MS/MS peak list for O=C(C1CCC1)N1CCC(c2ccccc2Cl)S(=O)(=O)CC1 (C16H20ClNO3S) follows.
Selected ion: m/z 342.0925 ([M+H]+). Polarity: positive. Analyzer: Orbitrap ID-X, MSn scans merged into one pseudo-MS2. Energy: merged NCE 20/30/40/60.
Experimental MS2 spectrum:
- 42.034=22 = C2H4N+
- 55.054=100 = C4H7+
- 56.049=6 = C3H6N+
- 83.049=23 = C5H7O+
- 104.016=42 = C3H6NOS+
- 115.054=65 = C9H7+
- 116.062=71 = C9H8+
- 122.027=13 = C3H8NO2S+
- 151.031=75 = C9H8Cl+
- 260.051=10 = C11H15ClNO2S+
- 342.093=14 = C16H21ClNO3S+
